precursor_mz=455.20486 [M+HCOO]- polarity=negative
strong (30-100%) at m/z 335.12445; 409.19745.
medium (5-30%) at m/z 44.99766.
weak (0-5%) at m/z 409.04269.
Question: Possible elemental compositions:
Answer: C21H26N6O3 (0.0 ppm), C12H28FN10O3P (-0.2 ppm), C26H28F2O2 (+2.2 ppm); 46 CHNOPSFCl formulas within 5 ppm
Question: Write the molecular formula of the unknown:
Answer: C21H26N6O3
Question: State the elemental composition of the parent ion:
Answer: C22H27N6O5-
Question: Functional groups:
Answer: amide; carbamate; benzene ring; imidazole
Question: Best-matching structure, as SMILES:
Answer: c1cc(C(N)=O)ccc1-c1cnc2ccc(NCCN(C)C(=O)OC(C)(C)C)nn12
Question: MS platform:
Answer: Orbitrap ID-X
Question: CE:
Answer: 15% (normalized)
